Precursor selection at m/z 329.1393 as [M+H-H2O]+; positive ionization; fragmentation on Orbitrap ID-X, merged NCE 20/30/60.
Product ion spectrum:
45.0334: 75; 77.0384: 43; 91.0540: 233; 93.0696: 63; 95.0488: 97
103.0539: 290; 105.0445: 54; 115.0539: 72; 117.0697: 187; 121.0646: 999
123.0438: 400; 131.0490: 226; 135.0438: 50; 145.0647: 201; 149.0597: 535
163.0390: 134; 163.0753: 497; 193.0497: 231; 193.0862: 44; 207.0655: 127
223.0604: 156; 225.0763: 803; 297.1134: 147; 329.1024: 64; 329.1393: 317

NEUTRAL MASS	346.1416
PRECURSOR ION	C19H21O5+
FRAGMENTS	163.0753 C10H11O2+; 149.0597 C9H9O2+; 121.0646 C8H9O+
DIAGNOSTIC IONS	91.0540 = benzyl/tropylium
FORMULA	C19H22O6
RDBE	9
CLASS	Linear diarylheptanoids
GROUPS	ketone, phenol, alcohol, benzene ring
SMILES	O=C(CCc1ccc(O)c(O)c1)CCC(O)Cc1ccc(O)c(O)c1
NAME	1,7-bis(3,4-dihydroxyphenyl)-6-hydroxy-heptan-3-one
